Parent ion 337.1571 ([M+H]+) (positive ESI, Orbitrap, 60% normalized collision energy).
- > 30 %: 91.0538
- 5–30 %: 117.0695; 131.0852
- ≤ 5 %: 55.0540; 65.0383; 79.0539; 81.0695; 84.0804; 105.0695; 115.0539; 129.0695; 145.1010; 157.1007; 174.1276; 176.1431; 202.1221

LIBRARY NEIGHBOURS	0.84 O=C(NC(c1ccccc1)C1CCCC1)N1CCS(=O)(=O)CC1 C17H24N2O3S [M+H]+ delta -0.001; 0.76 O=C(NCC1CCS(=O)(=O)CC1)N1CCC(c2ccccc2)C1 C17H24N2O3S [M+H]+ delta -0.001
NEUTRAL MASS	336.1508
CANDIDATE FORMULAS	C17H24N2O3S (-2.8 ppm), C8H23F2N6O4P (+3.5 ppm), C17H21F5O (-4.3 ppm), C14H26Cl2N4O (+4.3 ppm); 27 CHNOPSFCl formulas within 5 ppm
FORMULA	C17H24N2O3S
FRAGMENTS	131.0852 C10H11+, 129.0695 C10H9+, 117.0695 C9H9+, 91.0538 C7H7+
GROUPS	sulfone, urea, benzene ring, piperidine
NAME	4-benzyl-N-(1,1-dioxo-1lambda6-thiolan-3-yl)piperidine-1-carboxamide
SMILES	C1CC(Cc2ccccc2)CCN1C(=O)NC1CCS(=O)(=O)C1
